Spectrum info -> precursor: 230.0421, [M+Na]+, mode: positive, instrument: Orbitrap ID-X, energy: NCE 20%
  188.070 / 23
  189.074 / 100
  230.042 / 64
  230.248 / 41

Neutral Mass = 207.0532
Formula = C10H9NO4
